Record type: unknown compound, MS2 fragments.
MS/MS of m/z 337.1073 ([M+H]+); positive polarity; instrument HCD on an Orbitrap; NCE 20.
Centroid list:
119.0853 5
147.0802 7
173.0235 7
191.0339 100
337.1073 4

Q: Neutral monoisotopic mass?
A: 336.0998
Q: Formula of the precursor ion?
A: C20H17O5+
Q: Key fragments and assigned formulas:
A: 191.0339 C10H7O4+; 173.0235 C10H5O3+; 147.0802 C10H11O+; 119.0853 C9H11+
Q: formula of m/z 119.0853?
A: C9H11+
Q: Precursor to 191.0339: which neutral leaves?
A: C10H10O
Q: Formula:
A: C20H16O5
Q: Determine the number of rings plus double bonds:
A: 13
Q: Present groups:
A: ester; ketone; benzene ring
Q: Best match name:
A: 2-(3,4-dimethylphenyl)-2-oxoethyl 2-oxo-2H-chromene-3-carboxylate
Q: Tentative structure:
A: Cc1ccc(C(=O)COC(=O)c2cc3ccccc3oc2=O)cc1C
